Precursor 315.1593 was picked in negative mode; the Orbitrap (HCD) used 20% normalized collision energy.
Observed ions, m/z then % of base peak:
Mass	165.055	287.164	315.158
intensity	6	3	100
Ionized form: [M-H]-. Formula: C19H24O4. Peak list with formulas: 165.055 C9H9O3-. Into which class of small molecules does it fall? Carbonyl compounds. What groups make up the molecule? ketone, aldehyde, phenol, benzene ring. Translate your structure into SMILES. CCC(C)C=C(C)C=CC(=O)Cc1cc(O)c(C)c(O)c1C=O. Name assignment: 6-[(3E,5E,7S)-5,7-dimethyl-2-oxonona-3,5-dienyl]-2,4-dihydroxy-3-methylbenzaldehyde. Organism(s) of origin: Penicillium sclerotiorum, Aspergillus nidulans.
